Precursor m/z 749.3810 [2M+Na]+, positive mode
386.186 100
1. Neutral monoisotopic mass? 363.1947
2. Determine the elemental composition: C22H25N3O2
3. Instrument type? Bruker timsTOF Pro 2
4. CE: 20/40/60 eV combined
5. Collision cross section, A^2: 281.7
